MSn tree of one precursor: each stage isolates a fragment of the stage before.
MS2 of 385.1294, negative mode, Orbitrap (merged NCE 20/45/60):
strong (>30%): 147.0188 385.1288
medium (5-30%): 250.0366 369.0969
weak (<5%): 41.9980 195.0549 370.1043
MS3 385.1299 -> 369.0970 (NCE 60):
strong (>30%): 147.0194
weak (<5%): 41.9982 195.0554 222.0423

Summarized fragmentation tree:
C22H17N4O3- -(CH4)-> C21H13N4O3-
Adduct: [M-H]-
Formula: C22H18N4O3
Smiles: CN(C)c1ccc(NC(=O)c2cccc(N3C(=O)c4cccnc4C3=O)c2)cc1
